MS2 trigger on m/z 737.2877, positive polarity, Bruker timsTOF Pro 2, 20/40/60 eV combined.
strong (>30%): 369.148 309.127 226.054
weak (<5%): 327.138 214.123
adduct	[2M+H]+
formula	C17H24N2O5S
rdbe	7
smiles	CNS(=O)(=O)c1cc(C(=O)N2CCC(OC(C)=O)CC2)cc(C)c1C
